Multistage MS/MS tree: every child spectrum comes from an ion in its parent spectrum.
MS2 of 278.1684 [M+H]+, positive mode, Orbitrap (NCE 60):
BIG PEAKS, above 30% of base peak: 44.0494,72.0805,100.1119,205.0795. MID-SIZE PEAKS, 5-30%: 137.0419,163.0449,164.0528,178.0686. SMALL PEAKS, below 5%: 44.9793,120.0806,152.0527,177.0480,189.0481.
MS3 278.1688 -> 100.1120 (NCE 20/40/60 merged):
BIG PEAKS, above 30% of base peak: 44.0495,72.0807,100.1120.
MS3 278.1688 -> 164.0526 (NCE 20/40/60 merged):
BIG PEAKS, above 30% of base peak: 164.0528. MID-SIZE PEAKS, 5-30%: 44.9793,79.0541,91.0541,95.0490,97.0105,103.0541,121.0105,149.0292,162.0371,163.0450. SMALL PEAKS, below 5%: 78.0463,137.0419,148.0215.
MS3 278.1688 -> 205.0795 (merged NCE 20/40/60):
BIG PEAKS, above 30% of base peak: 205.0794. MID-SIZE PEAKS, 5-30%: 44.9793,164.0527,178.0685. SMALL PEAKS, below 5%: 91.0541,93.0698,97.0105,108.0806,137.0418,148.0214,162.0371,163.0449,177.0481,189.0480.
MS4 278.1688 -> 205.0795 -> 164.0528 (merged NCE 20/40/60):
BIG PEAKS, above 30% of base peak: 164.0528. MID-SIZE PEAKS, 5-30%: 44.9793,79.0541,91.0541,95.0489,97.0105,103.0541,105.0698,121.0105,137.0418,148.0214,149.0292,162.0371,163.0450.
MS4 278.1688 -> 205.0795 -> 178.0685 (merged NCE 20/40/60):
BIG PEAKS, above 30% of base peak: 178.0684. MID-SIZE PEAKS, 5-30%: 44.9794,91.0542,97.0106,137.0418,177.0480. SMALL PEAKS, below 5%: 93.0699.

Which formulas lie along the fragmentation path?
C15H24N3S+ -(C9H10N2S)-> C6H14N+
C15H24N3S+ -(C6H14N2)-> C9H10NS+
C15H24N3S+ -(C4H11N)-> C11H13N2S+ -(C2H3N)-> C9H10NS+
C15H24N3S+ -(C4H11N)-> C11H13N2S+ -(CHN)-> C10H12NS+
Formula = C15H23N3S
Smiles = CCN(CC)CCNc1nc2c(C)ccc(C)c2s1
